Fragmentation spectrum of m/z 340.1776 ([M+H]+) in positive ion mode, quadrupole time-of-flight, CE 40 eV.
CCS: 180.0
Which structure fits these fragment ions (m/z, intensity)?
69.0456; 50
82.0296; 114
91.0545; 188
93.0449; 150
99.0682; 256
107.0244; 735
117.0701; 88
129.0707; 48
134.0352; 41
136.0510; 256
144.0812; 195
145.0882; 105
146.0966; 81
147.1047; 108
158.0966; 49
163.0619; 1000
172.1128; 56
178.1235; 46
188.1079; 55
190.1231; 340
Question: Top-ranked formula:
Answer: C18H21N5O2
Question: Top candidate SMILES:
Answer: Cc1noc2ncnc(NCC3OCCN(C)C3c3ccccc3)c12
